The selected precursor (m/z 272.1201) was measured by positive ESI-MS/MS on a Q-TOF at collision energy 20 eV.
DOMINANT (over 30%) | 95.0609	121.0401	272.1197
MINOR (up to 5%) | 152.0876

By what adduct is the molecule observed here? [M+H]+
Formula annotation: C15H14FN3O
Structure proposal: O=C(Nc1ccncc1)NC1CC1c1ccc(F)cc1
